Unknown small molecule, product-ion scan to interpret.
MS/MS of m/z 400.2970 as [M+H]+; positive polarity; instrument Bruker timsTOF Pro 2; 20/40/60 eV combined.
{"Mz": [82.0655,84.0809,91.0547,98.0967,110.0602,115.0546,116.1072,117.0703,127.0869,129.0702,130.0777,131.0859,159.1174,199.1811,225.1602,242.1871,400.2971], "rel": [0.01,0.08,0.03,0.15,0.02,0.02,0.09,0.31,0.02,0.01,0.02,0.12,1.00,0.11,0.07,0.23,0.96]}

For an [M+H]+ ion, the uncharged species has mass 400.2970 - 1.0073 = 399.2897 Da.
Formula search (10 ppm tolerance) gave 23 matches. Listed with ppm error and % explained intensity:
C17H37N9S +1.2 ppm, 85%
C24H37N3O2 +2.9 ppm, 100%
C17H34FN9O +6.7 ppm, 85%
Record: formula C24H37N3O2; mass accuracy +2.9 ppm; RDBE 8; chosen by fragment support.
Key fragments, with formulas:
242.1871 C12H24N3O2+, loss of C12H14
225.1602 C12H21N2O2+, loss of C12H17N
199.1811 C11H23N2O+, loss of C13H15NO
159.1174 C12H15+, loss of C12H23N3O2
131.0859 C10H11+, loss of C14H27N3O2
117.0703 C9H9+, loss of C15H29N3O2
116.1072 C6H14NO+, loss of C18H24N2O
98.0967 C6H12N+, loss of C18H26N2O2
84.0809 C5H10N+, loss of C19H28N2O2; tetrahydropyridinium (piperidine type)
Our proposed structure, C1(OCCN2CCCC2)CCN(C(=O)NC(C)c2ccc3c(c2)CCCC3)CC1, matches the formula C24H37N3O2.
